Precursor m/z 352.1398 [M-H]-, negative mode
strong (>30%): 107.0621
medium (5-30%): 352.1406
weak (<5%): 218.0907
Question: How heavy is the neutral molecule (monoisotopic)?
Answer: 353.1463
Question: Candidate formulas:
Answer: C16H18F3N5O (+2.1 ppm), C15H23ClF3N3O (-3.1 ppm), C18H19N5O3 (-4.9 ppm), C19H17F2N5 (+5.3 ppm), C13H27N3O4S2 (+7.9 ppm); 53 CHNOPSFCl formulas within 10 ppm
Question: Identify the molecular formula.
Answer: C16H18F3N5O
Question: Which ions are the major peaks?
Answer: 218.0907 C9H11F3N3-
Question: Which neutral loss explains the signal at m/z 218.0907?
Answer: C7H6N2O
Question: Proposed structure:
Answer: Cc1ccncc1NC(=O)NCC1CCc2nc(C(F)(F)F)cn2C1
Question: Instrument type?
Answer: Bruker timsTOF Pro 2
Question: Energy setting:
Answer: 20/40/60 eV combined
Question: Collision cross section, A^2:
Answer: 186.0
